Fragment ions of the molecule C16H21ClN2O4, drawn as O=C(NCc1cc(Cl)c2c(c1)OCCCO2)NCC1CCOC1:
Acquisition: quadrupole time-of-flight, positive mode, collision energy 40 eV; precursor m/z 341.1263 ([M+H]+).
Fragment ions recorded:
above 30% of base peak: m/z 102.0916 [C5H12NO+] 169.0056 [C8H6ClO2+] 197.0368 [C10H10ClO2+]
5-30%: m/z 67.0544 [C5H7+] 85.0650 [C5H9O+] 105.0704 [C8H9+] 133.0647 [C9H9O+] 157.0052 [C7H6ClO2+]
below 5%: m/z 115.0543 [C9H7+] 141.0108 [C7H6ClO+] 151.0310 [C9H8Cl+] 162.0673 169.0420 [C9H10ClO+]
CCS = 178.7
